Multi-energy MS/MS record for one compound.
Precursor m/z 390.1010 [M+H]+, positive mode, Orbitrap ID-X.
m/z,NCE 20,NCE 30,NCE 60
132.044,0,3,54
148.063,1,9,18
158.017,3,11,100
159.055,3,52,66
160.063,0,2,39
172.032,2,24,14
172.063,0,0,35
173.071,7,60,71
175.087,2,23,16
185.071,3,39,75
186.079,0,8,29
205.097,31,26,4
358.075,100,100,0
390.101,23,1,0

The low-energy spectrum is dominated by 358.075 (C18H14ClFN3O2+), the high-energy spectrum by 158.017 (C7H6ClFN+).
Q: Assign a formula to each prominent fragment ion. 358.075 C18H14ClFN3O2+, 205.097 C11H13N2O2+, 185.071 C11H9N2O+, 175.087 C10H11N2O+, 173.071 C10H9N2O+, 172.032 C8H8ClFN+, 159.055 C9H7N2O+, 158.017 C7H6ClFN+
What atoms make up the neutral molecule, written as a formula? C19H17ClFN3O3
Can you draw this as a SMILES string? COCc1nc2cc(NC3CCN(c4ccc(F)c(Cl)c4)C3=O)ccc2o1
